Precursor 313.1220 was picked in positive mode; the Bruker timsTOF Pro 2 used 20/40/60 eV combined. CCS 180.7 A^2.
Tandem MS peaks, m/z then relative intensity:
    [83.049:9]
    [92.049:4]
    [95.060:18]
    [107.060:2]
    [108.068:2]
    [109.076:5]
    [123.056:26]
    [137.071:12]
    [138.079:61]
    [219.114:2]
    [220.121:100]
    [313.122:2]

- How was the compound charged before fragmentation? [M+H]+
- Formula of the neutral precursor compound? C14H20N2O4S
- Annotated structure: CCS(=O)(=O)Nc1ccc(NC(=O)C2CC2C)cc1OC
